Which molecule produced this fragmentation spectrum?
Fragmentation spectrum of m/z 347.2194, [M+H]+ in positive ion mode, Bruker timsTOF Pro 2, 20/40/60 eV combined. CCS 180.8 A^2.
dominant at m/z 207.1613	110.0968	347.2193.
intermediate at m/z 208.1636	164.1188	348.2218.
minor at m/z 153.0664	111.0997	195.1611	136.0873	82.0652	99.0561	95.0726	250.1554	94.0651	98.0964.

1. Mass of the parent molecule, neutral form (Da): 346.2117
2. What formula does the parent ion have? C17H27N6O2+
3. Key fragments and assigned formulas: 207.1613 C11H19N4+; 164.1188 C9H14N3+; 110.0968 C7H12N+
4. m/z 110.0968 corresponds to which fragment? C7H12N+
5. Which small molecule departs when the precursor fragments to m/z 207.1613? C6H8N2O2
6. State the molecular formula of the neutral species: C17H26N6O2
7. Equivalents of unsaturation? 8
8. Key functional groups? amide; tertiary amine; piperidine
9. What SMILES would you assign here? Cc1nc(C)n(CC2CCCN(CCC(=O)Nc3cc(C)on3)C2)n1
